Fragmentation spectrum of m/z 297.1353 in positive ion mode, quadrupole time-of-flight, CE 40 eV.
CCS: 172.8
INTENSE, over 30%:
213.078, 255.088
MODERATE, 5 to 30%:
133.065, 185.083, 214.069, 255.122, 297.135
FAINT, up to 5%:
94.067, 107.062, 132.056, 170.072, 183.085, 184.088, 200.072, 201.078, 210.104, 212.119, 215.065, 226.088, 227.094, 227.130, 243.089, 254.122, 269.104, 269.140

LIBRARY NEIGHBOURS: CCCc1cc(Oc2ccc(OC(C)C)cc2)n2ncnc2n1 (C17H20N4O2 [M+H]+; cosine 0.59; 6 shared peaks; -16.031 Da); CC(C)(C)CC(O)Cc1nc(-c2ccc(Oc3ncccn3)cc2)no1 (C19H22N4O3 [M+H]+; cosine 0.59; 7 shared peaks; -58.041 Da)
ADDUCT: [M+H]+
CANDIDATE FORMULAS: C16H16N4O2 (+2.4 ppm), C15H21ClN2O2 (-3.8 ppm), C12H22ClFN2O3 (-7.7 ppm), C9H21FN6S2 (+9.1 ppm), C13H26ClO3P (-9.4 ppm); 29 CHNOPSFCl formulas within 10 ppm
FORMULA: C16H16N4O2
FRAGMENTS: 255.088 C13H11N4O2+, 213.078 C11H9N4O+, 185.083 C10H9N4+
SMILES: CC(=O)Nc1ccc(-c2noc(C3(C#N)CCCC3)n2)cc1
